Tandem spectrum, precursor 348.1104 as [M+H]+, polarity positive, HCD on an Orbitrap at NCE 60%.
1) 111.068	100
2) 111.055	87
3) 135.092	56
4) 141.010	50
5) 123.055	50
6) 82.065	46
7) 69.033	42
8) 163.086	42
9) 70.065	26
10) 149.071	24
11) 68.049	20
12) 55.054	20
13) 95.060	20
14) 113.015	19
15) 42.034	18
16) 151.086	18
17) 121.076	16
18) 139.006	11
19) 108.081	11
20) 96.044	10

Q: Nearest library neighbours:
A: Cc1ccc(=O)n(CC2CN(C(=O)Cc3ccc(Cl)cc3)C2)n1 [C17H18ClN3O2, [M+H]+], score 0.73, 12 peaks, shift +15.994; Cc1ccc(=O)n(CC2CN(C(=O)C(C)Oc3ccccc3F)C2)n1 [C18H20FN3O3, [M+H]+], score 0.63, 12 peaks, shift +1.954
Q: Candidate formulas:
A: C17H18ClN3O3 (-1.6 ppm), C12H15F2N5O5 (-2.9 ppm), C18H13N5O3 (+3.7 ppm), C10H23ClFN5OS2 (+4.2 ppm), C14H19ClFN3O4 (-4.9 ppm); 39 CHNOPSFCl formulas within 5 ppm
Q: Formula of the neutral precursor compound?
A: C17H18ClN3O3
Q: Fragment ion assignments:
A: 141.010 C7H6ClO+, 135.092 C8H11N2+, 123.055 C6H7N2O+, 111.068 C6H9NO+, 111.055 C5H7N2O+
Q: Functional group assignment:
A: amide, benzene ring, aryl chloride
Q: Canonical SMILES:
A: Cc1ccc(=O)n(CC2CN(C(=O)COc3cccc(Cl)c3)C2)n1
